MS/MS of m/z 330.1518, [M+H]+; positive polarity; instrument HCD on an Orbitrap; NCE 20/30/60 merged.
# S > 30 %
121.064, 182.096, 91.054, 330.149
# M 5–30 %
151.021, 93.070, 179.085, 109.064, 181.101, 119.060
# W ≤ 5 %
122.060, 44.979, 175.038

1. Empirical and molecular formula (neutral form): C19H23NO2S
2. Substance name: N-(3-ethoxypropyl)-2-phenyl-2-(phenylsulfanyl)acetamide
3. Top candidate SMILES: CCOCCCNC(=O)C(Sc1ccccc1)c1ccccc1
